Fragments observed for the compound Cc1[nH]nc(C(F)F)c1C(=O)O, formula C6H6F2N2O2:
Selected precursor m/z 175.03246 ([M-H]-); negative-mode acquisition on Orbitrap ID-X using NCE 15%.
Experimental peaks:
strong (>30%): 155.02559 131.04211
medium (5-30%): 135.01949 175.03175 63.02355
weak (<5%): 111.03600 107.01334
